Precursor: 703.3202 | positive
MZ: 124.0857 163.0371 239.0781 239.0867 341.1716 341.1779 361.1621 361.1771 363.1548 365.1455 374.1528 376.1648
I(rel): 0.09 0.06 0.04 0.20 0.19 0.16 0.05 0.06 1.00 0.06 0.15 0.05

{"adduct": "[2M+Na]+", "formula": "C17H20N6O2", "fragments": "363.1548 C17H20N6NaO2+, 124.0857 C6H10N3+", "name": "3-(4-methoxyphenyl)-N-[1-(3-methyl-1H-1,2,4-triazol-5-yl)propyl]-1H-pyrazole-5-carboxamide", "smiles": "CCC(NC(=O)c1cc(-c2ccc(OC)cc2)n[nH]1)c1nc(C)n[nH]1", "instrument": "Bruker timsTOF Pro 2", "collision_energy": "stepped 20/40/60 eV", "ccs": "271.1"}
